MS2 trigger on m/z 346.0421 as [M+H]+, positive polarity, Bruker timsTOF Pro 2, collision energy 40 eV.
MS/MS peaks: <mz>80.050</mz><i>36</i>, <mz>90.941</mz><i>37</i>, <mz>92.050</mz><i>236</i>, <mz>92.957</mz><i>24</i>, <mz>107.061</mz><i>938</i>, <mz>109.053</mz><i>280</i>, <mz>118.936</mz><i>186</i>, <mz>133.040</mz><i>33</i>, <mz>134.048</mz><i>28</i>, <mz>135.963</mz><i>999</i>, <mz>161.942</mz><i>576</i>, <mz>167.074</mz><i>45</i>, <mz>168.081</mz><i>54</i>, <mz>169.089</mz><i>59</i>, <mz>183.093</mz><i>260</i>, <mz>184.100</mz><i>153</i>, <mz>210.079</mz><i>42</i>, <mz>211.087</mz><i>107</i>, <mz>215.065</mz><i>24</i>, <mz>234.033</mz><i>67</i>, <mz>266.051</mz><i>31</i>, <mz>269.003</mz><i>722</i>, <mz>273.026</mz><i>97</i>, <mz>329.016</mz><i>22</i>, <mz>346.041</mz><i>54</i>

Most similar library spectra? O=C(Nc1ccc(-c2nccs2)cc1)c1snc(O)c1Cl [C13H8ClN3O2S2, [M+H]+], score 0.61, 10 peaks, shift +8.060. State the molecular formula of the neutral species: C16H12ClN3O2S. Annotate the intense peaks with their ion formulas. 269.003 C10H8ClN3O2S+, 184.100 C12H12N2+, 183.093 C12H11N2+, 161.942 C4HClNO2S+, 135.963 C3H3ClNOS+, 118.936 C3ClOS+, 107.061 C6H7N2+, 92.050 C6H6N+. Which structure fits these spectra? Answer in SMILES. N(c1ccccc1)c1ccc(NC(=O)c2snc(O)c2Cl)cc1.
